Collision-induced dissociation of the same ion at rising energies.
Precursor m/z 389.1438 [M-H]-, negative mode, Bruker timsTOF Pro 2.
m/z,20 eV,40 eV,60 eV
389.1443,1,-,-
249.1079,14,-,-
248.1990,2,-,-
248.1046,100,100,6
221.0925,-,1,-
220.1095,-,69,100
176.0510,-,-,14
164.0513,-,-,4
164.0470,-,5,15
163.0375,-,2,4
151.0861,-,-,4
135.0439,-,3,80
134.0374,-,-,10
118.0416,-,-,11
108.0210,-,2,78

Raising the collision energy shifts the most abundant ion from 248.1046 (C12H14N3O3-) to 220.1095 (C11H14N3O2-).
Main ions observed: 248.1046 C12H14N3O3-; 220.1095 C11H14N3O2-; 164.0470 C7H6N3O2-; 118.0416 C6H4N3-. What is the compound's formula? C19H20F2N4O3. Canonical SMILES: O=C(Nc1cnn(CC2CCCO2)c1)C1CC(=O)N(c2ccc(F)cc2F)C1.
